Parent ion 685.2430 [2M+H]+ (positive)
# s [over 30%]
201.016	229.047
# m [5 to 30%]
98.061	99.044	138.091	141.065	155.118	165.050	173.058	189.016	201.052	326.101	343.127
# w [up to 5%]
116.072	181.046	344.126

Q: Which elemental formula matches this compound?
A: C16H17F3N2O3
Q: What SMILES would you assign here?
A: C=CCOc1ccc(C(F)(F)F)cc1C(=O)NC1CCC(=O)NC1
Q: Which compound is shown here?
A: N-(6-oxopiperidin-3-yl)-2-(prop-2-en-1-yloxy)-5-(trifluoromethyl)benzamide
Q: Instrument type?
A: Bruker timsTOF Pro 2
Q: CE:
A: 60 eV
Q: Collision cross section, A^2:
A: 235.8
